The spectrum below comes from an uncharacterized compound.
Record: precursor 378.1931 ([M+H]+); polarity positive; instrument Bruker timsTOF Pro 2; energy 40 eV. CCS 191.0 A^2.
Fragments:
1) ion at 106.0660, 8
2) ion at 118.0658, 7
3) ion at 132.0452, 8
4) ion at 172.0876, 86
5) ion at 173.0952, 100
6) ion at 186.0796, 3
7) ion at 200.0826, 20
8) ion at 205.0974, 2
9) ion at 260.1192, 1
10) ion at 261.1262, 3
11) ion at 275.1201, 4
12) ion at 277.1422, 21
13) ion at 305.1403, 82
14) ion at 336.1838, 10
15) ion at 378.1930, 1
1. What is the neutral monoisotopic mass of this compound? 377.1852
2. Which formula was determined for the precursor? C21H24N5O2+
3. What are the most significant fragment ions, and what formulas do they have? 336.1838 C19H22N5O+, 305.1403 C18H17N4O+, 277.1422 C17H17N4+, 200.0826 C11H10N3O+, 172.0876 C10H10N3+
4. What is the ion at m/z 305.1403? C18H17N4O+
5. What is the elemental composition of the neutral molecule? C21H23N5O2
6. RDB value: 13
7. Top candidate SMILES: CC(=O)N(C)Cc1cccc(NC(=O)Cc2nnc(-c3ccccc3)n2C)c1
8. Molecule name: N-methyl-N-({3-[2-(4-methyl-5-phenyl-4H-1,2,4-triazol-3-yl)acetamido]phenyl}methyl)acetamide
